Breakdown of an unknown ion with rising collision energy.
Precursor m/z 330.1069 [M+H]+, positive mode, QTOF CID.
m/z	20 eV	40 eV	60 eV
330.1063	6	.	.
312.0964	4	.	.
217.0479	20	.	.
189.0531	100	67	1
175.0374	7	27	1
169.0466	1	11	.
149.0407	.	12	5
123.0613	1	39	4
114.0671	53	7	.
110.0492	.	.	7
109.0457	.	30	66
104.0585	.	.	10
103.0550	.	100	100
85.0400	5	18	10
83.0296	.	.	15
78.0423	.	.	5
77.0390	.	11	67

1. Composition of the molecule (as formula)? C14H14F3N3O3
2. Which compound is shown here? N-[(3-methyl-1,2,4-oxadiazol-5-yl)methyl]-3-[2-(trifluoromethoxy)phenyl]propanamide
3. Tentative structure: Cc1noc(CNC(=O)CCc2ccccc2OC(F)(F)F)n1
